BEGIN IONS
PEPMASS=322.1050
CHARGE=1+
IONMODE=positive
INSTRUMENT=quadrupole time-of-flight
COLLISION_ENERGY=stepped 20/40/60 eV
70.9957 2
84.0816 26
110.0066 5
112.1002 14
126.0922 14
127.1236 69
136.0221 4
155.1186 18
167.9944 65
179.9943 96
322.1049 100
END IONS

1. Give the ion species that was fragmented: [M+H]+
2. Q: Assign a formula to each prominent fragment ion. 179.9943 C8H6NS2+, 167.9944 C7H6NS2+, 127.1236 C7H15N2+
3. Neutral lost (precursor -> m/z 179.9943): C7H14N2O
4. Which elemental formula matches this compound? C15H19N3OS2
5. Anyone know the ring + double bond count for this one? 8
6. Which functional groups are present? lactam; tertiary amine; piperazine; thiophene; thiazole
7. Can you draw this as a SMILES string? c1ccsc1-c1ncc(CN2CCN(C)C(=O)C2(C)C)s1
